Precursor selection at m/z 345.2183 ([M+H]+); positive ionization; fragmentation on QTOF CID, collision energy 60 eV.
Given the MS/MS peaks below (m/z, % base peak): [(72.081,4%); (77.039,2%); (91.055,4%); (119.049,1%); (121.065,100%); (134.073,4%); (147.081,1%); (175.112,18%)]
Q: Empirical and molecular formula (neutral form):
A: C20H28N2O3
Q: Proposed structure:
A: COc1ccc(C2(C(=O)NC(C)C(=O)N3CCCC3)CCCC2)cc1
